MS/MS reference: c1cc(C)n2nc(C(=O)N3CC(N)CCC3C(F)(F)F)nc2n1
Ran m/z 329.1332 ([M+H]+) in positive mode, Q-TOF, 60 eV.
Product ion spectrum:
# Peak m/z;norm. int.;Ion
79.029;12.2;C4H3N2+
92.025;5.0;
93.045;21.4;C5H5N2+
95.031;13.6;
106.041;13.4;
124.037;3.5;C4H5F3N+
152.069;8.9;C6H9F3N+
161.046;100.0;C7H5N4O+
CCS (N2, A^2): 169.8
